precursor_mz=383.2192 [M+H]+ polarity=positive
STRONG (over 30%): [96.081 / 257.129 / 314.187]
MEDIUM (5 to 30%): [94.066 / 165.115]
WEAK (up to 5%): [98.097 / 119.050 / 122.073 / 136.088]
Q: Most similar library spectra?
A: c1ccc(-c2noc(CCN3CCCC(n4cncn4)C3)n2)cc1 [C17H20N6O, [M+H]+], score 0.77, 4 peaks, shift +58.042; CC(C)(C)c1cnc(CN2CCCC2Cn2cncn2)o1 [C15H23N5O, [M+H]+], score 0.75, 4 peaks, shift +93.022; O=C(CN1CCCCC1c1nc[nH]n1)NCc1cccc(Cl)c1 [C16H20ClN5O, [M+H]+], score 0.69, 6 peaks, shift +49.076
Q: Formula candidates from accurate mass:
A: C20H26N6O2 (+0.5 ppm), C12H30N8O4S (+2.2 ppm), C15H27ClN10 (+2.8 ppm), C19H30F4O3 (-3.1 ppm), C19H30N2O6 (+4.0 ppm); 55 CHNOPSFCl formulas within 10 ppm
Q: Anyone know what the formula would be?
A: C20H26N6O2
Q: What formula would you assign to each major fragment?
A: 314.187 C18H24N3O2+; 257.129 C15H17N2O2+; 165.115 C8H13N4+; 119.050 C8H7O+; 96.081 C6H10N+; 94.066 C6H8N+
Q: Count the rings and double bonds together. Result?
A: 11
Q: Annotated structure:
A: O=C(CN1CCCCC1c1nc[nH]n1)NCc1cccc(C(=O)NC2CC2)c1
Q: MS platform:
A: Bruker timsTOF Pro 2
Q: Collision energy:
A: 40 eV
Q: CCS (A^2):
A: 193.1
